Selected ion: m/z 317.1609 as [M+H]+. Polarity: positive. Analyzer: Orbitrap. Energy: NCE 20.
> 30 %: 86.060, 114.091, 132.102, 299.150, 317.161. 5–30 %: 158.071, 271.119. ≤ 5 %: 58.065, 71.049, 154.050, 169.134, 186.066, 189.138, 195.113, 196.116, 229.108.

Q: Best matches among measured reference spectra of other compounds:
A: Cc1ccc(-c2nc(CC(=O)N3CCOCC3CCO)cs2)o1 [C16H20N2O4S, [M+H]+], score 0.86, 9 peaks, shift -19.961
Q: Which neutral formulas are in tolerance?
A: C16H20N4O3 (+0.3 ppm), C13H24ClF3N2O (+2.2 ppm), C10H21N8O2P (+3.5 ppm); 19 CHNOPSFCl formulas within 5 ppm
Q: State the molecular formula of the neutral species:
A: C16H20N4O3
Q: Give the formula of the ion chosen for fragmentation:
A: C16H21N4O3+
Q: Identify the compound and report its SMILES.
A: N1(C(=O)Cc2cnn(-c3ccccc3)n2)CCOCC1CCO
